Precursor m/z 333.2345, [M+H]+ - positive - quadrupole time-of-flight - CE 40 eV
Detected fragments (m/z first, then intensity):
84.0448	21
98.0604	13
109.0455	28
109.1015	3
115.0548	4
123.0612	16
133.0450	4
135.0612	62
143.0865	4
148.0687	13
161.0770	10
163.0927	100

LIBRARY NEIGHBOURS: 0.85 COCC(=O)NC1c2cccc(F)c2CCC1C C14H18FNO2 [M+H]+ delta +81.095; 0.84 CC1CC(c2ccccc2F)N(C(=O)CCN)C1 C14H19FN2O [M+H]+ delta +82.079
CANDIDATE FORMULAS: C20H29FN2O (+2.5 ppm), C10H27F3N8O (+3.7 ppm), C17H33FN2OS (-7.6 ppm), C19H37ClS (-9.7 ppm); 14 CHNOPSFCl formulas within 10 ppm
FORMULA: C20H29FN2O
SMILES: CC1(c2ccc(F)cc2)CC(NC2CCC(=O)NC2C(C)(C)C)C1
NAME: (5R,6S)-6-tert-butyl-5-{[3-(4-fluorophenyl)-3-methylcyclobutyl]amino}piperidin-2-one
